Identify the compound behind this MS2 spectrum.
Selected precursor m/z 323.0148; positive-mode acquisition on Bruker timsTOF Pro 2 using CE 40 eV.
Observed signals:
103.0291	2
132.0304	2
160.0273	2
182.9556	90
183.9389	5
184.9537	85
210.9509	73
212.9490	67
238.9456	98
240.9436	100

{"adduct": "[M+H]+", "neutral_mass": "322.0065", "precursor_ion": "C12H12BrN4O2+", "fragments": "210.9509 C7H4BrN2O+, 182.9556 C6H4BrN2+", "formula": "C12H11BrN4O2", "rdbe": "9", "groups": "benzene ring, imidazole, aryl bromide", "smiles": "CC(C)c1noc(-c2cc(Br)cc3[nH]c(=O)[nH]c23)n1"}
